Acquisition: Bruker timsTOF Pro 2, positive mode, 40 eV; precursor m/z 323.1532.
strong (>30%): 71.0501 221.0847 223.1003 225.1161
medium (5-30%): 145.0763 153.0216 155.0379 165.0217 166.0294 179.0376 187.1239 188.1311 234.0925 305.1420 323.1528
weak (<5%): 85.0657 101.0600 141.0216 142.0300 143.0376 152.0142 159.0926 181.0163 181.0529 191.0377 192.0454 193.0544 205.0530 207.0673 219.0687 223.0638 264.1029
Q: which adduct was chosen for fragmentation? [M+H]+
Monoisotopic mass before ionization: 322.1448
Report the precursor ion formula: C17H24ClN2O2+
Which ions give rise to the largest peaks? 225.1161 C12H18ClN2+; 221.0847 C12H14ClN2+; 71.0501 C4H7O+
Fragment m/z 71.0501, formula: C4H7O+
What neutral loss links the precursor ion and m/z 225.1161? C5H6O2
So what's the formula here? C17H23ClN2O2
Compute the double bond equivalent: 7
Notes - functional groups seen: amide; aniline nitrogen; benzene ring; aryl chloride
Name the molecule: N-[2-(azepan-1-yl)-5-chlorophenyl]oxolane-2-carboxamide
Translate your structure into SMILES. O=C(Nc1cc(Cl)ccc1N1CCCCCC1)C1CCCO1
